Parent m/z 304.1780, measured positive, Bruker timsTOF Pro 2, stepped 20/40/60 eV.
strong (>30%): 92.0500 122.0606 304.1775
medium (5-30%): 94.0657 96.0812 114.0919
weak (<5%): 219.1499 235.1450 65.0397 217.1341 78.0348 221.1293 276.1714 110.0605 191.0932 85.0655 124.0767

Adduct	[M+H]+
Formula	C15H21N5O2
Smiles	c1cnnn1CC1(O)CCCN(Cc2cccnc2OC)C1
